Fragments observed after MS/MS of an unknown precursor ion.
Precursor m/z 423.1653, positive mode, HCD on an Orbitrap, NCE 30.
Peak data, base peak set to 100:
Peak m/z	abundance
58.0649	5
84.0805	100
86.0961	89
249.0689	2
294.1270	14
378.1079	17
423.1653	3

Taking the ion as [M+H]+, the neutral mass is 423.1653 - 1.0073 = 422.1580 Da.
formula_candidates=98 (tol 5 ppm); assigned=C20H24F2N4O2S; error=-1.8 ppm; rdbe=10
Here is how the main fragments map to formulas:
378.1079 C18H18F2N3O2S+, loss of dimethylamine or ethylamine (C2H7N)
294.1270 C14H20N3O2S+, loss of C6H5F2N
86.0961 C5H12N+, loss of C15H13F2N3O2S
84.0805 C5H10N+, loss of C15H15F2N3O2S
58.0649 C3H8N+, loss of C17H17F2N3O2S; dimethyliminium
Give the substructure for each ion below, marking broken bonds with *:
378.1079 *CCCn1c2c(c(SCC(=O)Nc3ccc(F)cc3F)nc1=O)CCC2
294.1270 *C(=O)CSc1nc(=O)n(CCCN(C)C)c2c1CCC2
86.0961 *CCCN(C)C
84.0805 *CCCN(C)C
Pretty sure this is C(Sc1nc(=O)n(CCCN(C)C)c2c1CCC2)C(=O)Nc1ccc(F)cc1F - formula checks out as C20H24F2N4O2S.
